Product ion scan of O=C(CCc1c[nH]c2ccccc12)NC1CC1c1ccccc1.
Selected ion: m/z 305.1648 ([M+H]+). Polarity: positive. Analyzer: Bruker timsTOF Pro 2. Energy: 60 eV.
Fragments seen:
# tall [over 30%]
130.0656
# medium [5 to 30%]
77.0390 / 91.0547 / 103.0547 / 115.0549 / 117.0703
# short [up to 5%]
128.0500
